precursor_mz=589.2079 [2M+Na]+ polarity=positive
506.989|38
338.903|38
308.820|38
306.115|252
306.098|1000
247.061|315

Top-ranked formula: C13H18ClN3O2
Which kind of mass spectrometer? Bruker timsTOF Pro 2
CE: 40 eV
Collision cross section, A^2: 226.1
